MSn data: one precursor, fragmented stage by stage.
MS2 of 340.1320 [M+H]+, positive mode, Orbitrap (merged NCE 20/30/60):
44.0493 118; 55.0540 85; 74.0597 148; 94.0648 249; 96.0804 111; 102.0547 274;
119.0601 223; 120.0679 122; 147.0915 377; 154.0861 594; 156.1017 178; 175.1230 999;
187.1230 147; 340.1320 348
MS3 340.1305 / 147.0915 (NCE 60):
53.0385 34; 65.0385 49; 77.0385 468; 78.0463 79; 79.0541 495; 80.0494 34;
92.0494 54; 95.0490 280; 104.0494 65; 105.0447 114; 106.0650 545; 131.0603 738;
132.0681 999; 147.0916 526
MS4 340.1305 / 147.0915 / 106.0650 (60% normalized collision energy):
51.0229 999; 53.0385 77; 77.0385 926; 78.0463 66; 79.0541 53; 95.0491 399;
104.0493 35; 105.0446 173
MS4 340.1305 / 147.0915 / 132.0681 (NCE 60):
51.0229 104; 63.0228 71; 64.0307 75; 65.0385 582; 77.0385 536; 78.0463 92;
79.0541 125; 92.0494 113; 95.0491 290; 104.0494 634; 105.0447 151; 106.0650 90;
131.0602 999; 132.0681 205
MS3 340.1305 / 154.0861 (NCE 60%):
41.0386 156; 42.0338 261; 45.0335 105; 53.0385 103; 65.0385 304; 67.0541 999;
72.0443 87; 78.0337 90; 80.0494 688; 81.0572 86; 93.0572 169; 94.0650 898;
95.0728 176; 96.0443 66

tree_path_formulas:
C15H22N3O4S+, minus C6H11NO4S gives C9H11N2+, minus C2H3N gives C7H8N+
C15H22N3O4S+, minus C6H11NO4S gives C9H11N2+, minus CH3 gives C8H8N2+
C15H22N3O4S+, minus C7H10N2O2S gives C8H12NO2+
- What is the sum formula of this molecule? C15H21N3O4S
- SMILES: c12ccccc1N(C1CCN(CC(=O)OC)CC1)S(=O)(=O)N2C
